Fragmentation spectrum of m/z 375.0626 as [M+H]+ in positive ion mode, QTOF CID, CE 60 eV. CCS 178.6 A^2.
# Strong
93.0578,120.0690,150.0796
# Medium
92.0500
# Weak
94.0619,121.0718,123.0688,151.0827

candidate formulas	C9H13ClF2N6O6 (0.0 ppm), C9H19Cl2F3N4O2S (-1.2 ppm), C15H13F3N2O4S (+1.4 ppm), C17H14ClF3O4 (+5.5 ppm), C13H7FN8O5 (+8.0 ppm); 185 CHNOPSFCl formulas within 10 ppm
formula	C15H13F3N2O4S
smiles	O=S(=O)(Nc1cnc2c(c1)COCC2)c1cccc(OC(F)(F)F)c1
